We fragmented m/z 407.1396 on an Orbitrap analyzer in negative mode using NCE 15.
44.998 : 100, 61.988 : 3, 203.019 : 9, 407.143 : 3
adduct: [M+HCOO]-
formula: C17H22N4O3S
smiles: CC(=O)N1CCC(CNC(=O)NCc2csc(-c3ccco3)n2)CC1
